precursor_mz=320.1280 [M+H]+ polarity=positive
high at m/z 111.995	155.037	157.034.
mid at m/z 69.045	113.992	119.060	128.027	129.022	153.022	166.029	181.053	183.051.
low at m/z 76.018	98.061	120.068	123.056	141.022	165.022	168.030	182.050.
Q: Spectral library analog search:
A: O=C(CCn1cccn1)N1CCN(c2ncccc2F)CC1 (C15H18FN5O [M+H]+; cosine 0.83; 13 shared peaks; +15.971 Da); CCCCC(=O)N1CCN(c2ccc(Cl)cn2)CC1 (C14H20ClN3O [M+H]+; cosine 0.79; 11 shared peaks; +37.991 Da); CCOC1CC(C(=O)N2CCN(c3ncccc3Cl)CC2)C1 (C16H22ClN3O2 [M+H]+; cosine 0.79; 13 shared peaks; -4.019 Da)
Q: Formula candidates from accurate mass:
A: C15H18ClN5O (+2.3 ppm), C8H20F2N5O4P (-4.3 ppm), C12H24ClF2NO2S (+7.2 ppm), C16H21N3S2 (+9.5 ppm); 49 CHNOPSFCl formulas within 10 ppm
Q: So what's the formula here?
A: C15H18ClN5O
Q: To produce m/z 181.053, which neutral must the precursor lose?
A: C6H9N3O
Q: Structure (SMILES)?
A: O=C(CCn1cccn1)N1CCN(c2ccc(Cl)cn2)CC1
Q: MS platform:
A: Bruker timsTOF Pro 2
Q: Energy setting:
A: 60 eV
Q: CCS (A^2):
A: 175.5
